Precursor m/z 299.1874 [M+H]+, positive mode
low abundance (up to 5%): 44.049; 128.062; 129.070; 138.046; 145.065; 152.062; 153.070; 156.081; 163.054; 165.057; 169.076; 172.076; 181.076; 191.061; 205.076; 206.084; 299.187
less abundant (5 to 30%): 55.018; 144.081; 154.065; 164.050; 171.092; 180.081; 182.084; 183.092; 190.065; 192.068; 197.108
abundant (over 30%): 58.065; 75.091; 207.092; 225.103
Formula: C17H22N4O
Fragments: 225.103 C14H13N2O+; 207.092 C14H11N2+; 183.092 C12H11N2+; 75.091 C3H11N2+; 58.065 C3H8N+
Smiles: C=CC(=O)Nc1cccc(-c2c[nH]cc2CN(C)CCN)c1
Instrument: Orbitrap ID-X, MSn scans merged into one pseudo-MS2
Collision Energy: NCE 20/30/40/60 merged
